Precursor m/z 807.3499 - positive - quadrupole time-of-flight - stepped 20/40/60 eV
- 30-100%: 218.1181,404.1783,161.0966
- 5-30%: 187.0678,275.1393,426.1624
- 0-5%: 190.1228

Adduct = [2M+H]+
Neutral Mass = 403.1707
Formula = C21H23F2N3O3
Smiles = CC(C)(C)c1ccc(C(=O)NCC(=O)NCC(=O)Nc2ccc(F)c(F)c2)cc1
